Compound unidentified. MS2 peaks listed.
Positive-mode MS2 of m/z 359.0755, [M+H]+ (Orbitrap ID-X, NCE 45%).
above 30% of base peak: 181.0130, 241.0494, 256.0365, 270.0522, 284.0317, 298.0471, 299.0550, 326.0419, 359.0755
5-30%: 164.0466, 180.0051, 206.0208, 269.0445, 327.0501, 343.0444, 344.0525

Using [M+H]+, the arithmetic 359.0755 - 1.0073 gives 358.0682 Da for M.
Entry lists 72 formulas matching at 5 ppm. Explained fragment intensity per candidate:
C13H15ClN4O6 +0.6 ppm, 100%
C12H15N4O7P +1.1 ppm, 98%
C18H14O8 -1.8 ppm, 100%
Fragment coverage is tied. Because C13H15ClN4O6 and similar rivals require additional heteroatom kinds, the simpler C18H14O8 is chosen (-1.8 ppm; RDBE 12).
With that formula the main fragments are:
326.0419 C17H10O7+, loss of CH5O
299.0550 C16H11O6+, loss of C2H4O2
298.0471 C16H10O6+, loss of C2H5O2
284.0317 C15H8O6+, loss of C3H7O2
270.0522 C15H10O5+, loss of C3H5O3
Portions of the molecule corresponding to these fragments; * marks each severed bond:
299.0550 *c1cc(-c2coc3cc4c(c(O)c3c2=O)OCO4)cc(O)c1*
298.0471 *c1cc(-c2coc3cc4c(c(O)c3c2=O)OCO4)cc(O)c1*
State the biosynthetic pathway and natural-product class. Shikimates and Phenylpropanoids / Isoflavonoids
Which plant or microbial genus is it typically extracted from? Iris
The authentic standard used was Dichotomitin, C18H14O8, SMILES c12cc3occ(-c4cc(O)c(OC)c(OC)c4)c(=O)c3c(O)c1OCO2.
